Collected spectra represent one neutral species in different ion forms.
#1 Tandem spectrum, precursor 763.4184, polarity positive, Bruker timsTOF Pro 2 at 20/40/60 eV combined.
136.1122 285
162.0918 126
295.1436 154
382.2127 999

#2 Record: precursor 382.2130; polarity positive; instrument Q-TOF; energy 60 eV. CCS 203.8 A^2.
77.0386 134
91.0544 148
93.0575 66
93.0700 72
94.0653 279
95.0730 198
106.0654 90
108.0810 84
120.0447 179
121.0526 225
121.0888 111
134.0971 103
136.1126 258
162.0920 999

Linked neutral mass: 381.2056 from 763.4184 as [2M+H]+; 381.2057 from 382.2130 as [M+H]+
{"formula": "C22H27N3O3", "fragments": "from the [M+H]+ precursor, 162.0920 C10H12NO+; 136.1126 C9H14N+; 121.0526 C7H7NO+; 95.0730 C6H9N+; 94.0653 C6H8N+", "smiles": "Cc1c(NC(=O)c2cc(C)n(C3CC3)c2C)cccc1C(=O)N1CCOCC1"}
